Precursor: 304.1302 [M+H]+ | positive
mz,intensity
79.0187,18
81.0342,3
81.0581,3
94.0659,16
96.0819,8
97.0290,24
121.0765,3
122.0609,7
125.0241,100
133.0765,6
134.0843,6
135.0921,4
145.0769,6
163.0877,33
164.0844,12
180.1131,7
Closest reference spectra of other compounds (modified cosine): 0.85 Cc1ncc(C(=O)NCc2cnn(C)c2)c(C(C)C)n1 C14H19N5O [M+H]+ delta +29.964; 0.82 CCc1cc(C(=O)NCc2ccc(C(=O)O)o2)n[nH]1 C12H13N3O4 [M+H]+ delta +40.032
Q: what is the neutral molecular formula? C15H17N3O4
Q: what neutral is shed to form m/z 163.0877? C6H7NO3
Common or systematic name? 5-({[2-methyl-4-(propan-2-yl)pyrimidin-5-yl]formamido}methyl)furan-2-carboxylic acid
Give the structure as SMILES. N(Cc1ccc(C(=O)O)o1)C(=O)c1cnc(C)nc1C(C)C
Instrument: Bruker timsTOF Pro 2
Collision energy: 40 eV
